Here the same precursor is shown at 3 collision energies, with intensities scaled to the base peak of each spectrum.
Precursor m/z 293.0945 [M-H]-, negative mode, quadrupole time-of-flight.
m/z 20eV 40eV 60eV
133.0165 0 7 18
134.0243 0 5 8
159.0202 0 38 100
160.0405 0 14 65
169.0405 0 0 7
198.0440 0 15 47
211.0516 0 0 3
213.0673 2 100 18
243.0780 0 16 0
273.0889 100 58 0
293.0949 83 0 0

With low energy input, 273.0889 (C14H13N2O4-) is the prominent product ion; with high energy input, 159.0202 (C8H3N2O2-) is.
FRAGMENTS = 273.0889 C14H13N2O4-; 243.0780 C13H11N2O3-; 213.0673 C12H9N2O2-; 198.0440 C11H6N2O2-; 159.0202 C8H3N2O2-; 133.0165 C7H3NO2-
FORMULA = C14H15FN2O4
SMILES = O=C(NC1(CF)CCOCC1)c1ccc2oc(=O)[nH]c2c1
